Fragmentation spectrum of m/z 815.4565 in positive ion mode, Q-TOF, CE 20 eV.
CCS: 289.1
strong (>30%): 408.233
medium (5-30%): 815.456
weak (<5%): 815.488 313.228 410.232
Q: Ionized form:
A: [2M+H]+
Q: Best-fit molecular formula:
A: C21H33N3O3S
Q: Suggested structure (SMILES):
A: CNS(=O)(=O)Cc1ccc(CNC(=O)NC2CCC3(CCCCC3)CC2)cc1
Q: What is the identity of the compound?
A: 3-({4-[(methylsulfamoyl)methyl]phenyl}methyl)-1-{spiro[5.5]undecan-3-yl}urea
